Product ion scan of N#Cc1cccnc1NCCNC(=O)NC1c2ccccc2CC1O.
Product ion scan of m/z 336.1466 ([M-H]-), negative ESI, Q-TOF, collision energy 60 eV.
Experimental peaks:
over 30% | 118.0412 [C6H4N3-],161.0830 [C8H9N4-]
5 to 30% | 103.0293 [C6H3N2-]
up to 5% | 78.0355 [C5H4N-],103.0399,132.0567 [C7H6N3-]
Collision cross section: 179.5
